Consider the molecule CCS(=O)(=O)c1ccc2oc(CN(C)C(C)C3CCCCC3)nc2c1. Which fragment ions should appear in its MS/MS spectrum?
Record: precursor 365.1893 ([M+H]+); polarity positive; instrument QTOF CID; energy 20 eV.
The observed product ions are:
111.118 [6%]
154.160 [100%]
212.038 [4%]
255.080 [51%]
257.077 [3%]
365.190 [62%]
CCS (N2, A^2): 197.2
